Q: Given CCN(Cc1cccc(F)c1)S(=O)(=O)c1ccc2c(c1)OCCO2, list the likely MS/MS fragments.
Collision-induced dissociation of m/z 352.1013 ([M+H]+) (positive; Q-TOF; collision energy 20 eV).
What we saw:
S (above 30% of base peak): 109.045 244.090
M (5-30%): 179.095 199.007 307.045
W (below 5%): 243.083 288.140 352.102
Collision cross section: 173.8
